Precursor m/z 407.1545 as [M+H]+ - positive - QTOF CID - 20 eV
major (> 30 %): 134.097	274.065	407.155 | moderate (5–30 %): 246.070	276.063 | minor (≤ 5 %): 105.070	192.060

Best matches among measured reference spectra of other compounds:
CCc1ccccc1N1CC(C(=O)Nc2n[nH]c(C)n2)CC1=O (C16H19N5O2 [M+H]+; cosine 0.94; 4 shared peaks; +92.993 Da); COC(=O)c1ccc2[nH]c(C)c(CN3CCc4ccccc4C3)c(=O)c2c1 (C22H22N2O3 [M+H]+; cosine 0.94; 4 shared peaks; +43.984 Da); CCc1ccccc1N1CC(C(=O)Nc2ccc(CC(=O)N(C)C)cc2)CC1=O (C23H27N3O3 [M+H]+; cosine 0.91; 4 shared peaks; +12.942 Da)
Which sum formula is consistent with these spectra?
C22H22N4O2S
Which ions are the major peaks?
246.070 C12H12N3OS+, 134.097 C9H12N+, 105.070 C8H9+
Structure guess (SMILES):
O=C(Nc1nnc(Cc2ccccc2)s1)C1CC(=O)N(CCc2ccccc2)C1
